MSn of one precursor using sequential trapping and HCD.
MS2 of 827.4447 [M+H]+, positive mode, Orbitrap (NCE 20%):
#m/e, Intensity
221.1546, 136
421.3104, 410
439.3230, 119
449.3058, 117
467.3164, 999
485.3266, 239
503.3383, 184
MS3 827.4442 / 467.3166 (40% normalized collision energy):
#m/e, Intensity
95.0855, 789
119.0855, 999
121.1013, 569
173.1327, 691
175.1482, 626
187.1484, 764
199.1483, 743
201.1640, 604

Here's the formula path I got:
C42H67O16+, minus C12H24O12 gives C30H43O4+
{"formula": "C42H66O16", "smiles": "C1(O)C(O)C(CO)OC(OCC2OC(OC(=O)C34CCC(C)C(C)(O)C3C3=CCC5C6(C)CCC(O)C(C)(C(=O)O)C6CCC5(C)C3(C)CC4)C(O)C(O)C2O)C1O"}
